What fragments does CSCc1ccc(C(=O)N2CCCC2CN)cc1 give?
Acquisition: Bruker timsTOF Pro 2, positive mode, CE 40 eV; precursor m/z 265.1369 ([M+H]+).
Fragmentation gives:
m/z  RA  assignment
84.081  20  C5H10N+
89.039  11  C7H5+
90.047  29  C7H6+
118.042  100  C8H6O+
137.042  11  C8H9S+
165.038  65  C9H9OS+
167.034  4
201.115  16  C13H15NO+
Collision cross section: 169.9
